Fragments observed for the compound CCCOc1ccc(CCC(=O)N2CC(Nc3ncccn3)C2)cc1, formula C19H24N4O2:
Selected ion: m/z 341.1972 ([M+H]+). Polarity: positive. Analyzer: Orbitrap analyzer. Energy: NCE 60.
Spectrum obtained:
```
56.0493 -> 79 "C3H6N+"
96.0553 -> 98 "C4H6N3+"
97.0393 -> 122 "C4H5N2O+"
106.0397 -> 104 "C5H4N3+"
107.0489 -> 317 "C7H7O+"
108.0553 -> 127 "C5H6N3+"
134.0710 -> 999 "C7H8N3+"
151.0977 -> 509 "C7H11N4+"
```
